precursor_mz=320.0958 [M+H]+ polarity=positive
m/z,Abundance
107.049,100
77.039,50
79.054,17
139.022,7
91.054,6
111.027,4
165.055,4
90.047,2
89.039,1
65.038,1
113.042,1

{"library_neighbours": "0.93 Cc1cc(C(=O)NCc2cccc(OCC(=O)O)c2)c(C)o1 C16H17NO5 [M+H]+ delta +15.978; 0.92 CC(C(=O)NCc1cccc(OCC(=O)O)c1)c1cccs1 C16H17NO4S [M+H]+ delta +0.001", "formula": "C16H17NO4S", "rdbe": "9", "groups": "carboxylic acid; amide; benzene ring; thiophene", "smiles": "Cc1scc(C(=O)NCc2cccc(OCC(=O)O)c2)c1C", "instrument": "Bruker timsTOF Pro 2", "collision_energy": "60 eV", "ccs": "173.5"}
